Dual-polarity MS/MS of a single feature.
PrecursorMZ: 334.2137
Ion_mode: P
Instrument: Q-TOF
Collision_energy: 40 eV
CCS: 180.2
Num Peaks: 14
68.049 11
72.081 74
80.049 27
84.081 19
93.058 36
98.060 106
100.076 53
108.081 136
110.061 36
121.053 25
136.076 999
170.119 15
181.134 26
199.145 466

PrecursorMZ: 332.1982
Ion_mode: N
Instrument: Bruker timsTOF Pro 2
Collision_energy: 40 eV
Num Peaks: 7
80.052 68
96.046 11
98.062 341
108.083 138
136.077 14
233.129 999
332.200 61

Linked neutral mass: 333.2064 from 334.2137 as [M+H]+, 333.2055 from 332.1982 as [M-H]-
- Elemental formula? C18H27N3O3
- Fragment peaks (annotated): from the [M+H]+ precursor, 199.145 C10H19N2O2+; 136.076 C8H10NO+; 108.081 C7H10N+; 98.060 C5H8NO+; 72.081 C4H10N+
- Resolved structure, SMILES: CC(C)c1[nH]ccc1C(=O)N1CCCC(O)(C(=O)N2CCCC2)C1
- Which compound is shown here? 1-[2-(propan-2-yl)-1H-pyrrole-3-carbonyl]-3-(pyrrolidine-1-carbonyl)piperidin-3-ol
